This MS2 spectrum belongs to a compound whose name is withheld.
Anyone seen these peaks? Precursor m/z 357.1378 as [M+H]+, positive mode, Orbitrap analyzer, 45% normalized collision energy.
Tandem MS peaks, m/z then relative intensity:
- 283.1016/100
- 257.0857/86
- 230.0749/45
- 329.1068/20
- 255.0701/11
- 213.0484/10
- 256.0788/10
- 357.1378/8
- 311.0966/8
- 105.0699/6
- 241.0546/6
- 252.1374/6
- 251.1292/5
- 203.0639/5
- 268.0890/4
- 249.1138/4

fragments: 329.1068 C16H17N4O2S+, 311.0966 C16H15N4OS+, 283.1016 C15H15N4S+, 257.0857 C13H13N4S+, 255.0701 C13H11N4S+, 241.0546 C12H9N4S+, 105.0699 C8H9+
formula: C18H20N4O2S
smiles: c1(-n2ncc3c(SC(C)C(=O)OCC)ncnc32)ccc(C)cc1C
